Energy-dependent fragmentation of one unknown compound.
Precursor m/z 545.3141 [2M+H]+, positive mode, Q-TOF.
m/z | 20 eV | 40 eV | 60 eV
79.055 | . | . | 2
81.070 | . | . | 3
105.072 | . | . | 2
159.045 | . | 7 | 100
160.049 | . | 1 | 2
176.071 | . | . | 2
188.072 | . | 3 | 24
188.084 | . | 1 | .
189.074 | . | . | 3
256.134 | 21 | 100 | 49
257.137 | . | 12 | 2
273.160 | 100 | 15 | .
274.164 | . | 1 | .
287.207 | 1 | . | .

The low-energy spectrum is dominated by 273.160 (C16H21N2O2+), the high-energy spectrum by 159.045 (C10H7O2+).
formula: C16H20N2O2
smiles: Cc1ccc2oc(C(=O)N3CCC(C)(N)CC3)cc2c1
